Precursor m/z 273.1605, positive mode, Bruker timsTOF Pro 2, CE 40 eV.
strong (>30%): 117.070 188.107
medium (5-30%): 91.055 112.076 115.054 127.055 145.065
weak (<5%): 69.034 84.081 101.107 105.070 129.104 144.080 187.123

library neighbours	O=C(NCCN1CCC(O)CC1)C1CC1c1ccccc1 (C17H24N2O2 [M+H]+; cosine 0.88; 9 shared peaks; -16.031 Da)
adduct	[M+H-NH3]+
formula	C16H23N3O2
smiles	CC1(C)C(=O)NCCN1C(=O)CCC(N)c1ccccc1
name	4-(4-amino-4-phenylbutanoyl)-3,3-dimethylpiperazin-2-one
